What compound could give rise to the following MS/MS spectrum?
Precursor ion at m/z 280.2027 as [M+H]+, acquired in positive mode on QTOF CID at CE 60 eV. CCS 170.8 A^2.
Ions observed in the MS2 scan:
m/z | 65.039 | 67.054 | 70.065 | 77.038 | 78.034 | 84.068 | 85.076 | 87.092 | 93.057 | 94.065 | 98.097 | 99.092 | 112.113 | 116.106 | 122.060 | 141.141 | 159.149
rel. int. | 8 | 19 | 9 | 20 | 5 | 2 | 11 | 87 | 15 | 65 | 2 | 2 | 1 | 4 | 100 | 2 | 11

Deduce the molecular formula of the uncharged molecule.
C15H25N3O2
Candidate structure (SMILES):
CCC(CO)N1CCN(C(=O)c2[nH]c(C)cc2C)CC1
